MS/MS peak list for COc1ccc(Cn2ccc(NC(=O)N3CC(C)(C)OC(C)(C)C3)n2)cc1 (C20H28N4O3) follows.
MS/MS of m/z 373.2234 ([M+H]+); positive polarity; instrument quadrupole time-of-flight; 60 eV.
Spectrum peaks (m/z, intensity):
121.0652 ... 100 C8H9O+; 77.0391 ... 10 C6H5+; 91.0547 ... 10 C7H7+; 78.0467 ... 7 C6H6+; 106.0417 ... 3 C5H4N3+
Collision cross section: 198.7
